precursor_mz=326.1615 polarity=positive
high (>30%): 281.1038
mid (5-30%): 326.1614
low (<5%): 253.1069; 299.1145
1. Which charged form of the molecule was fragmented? [M+H]+
2. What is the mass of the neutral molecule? 325.1539
3. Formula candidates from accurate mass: C17H19N5O2 (+1.1 ppm), C14H23ClF3N3 (+3.0 ppm), C10H24N5O5P (+8.4 ppm); 30 CHNOPSFCl formulas within 10 ppm
4. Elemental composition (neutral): C17H19N5O2
5. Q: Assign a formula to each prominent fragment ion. 281.1038 C15H13N4O2+
6. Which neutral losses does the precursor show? C2H7N (dimethylamine or ethylamine) to 281.1038
7. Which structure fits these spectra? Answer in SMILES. C(Cn1nc2ccccn2c1=O)Nc1cccc(C(=O)N(C)C)c1
8. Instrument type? Bruker timsTOF Pro 2
9. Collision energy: 20 eV
10. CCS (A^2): 168.4
